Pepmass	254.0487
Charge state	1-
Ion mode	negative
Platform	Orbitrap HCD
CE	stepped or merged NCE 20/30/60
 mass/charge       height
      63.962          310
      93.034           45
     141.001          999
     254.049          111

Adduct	[M-H]-
Neutral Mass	255.0565
Formula	C11H13NO4S
Rdbe	6
Smiles	O=C(O)C1CCCN1S(=O)(=O)c1ccccc1
